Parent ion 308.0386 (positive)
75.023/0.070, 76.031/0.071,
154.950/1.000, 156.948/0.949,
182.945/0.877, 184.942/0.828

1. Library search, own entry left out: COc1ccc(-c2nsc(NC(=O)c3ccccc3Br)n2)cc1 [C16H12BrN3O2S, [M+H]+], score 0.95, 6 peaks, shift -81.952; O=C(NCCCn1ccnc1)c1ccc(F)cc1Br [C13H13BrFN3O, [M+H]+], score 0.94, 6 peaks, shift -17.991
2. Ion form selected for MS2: [M+H]+
3. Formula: C13H14BrN3O
4. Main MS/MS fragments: 182.945 C7H4BrO+, 154.950 C6H4Br+, 76.031 C6H4+, 75.023 C6H3+
5. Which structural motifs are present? amide, benzene ring, imidazole, aryl bromide
6. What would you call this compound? 2-bromo-N-[3-(1H-imidazol-1-yl)propyl]benzamide
7. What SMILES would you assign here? O=C(NCCCn1ccnc1)c1ccccc1Br
8. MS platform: Bruker timsTOF Pro 2
9. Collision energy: 60 eV
10. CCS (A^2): 160.2
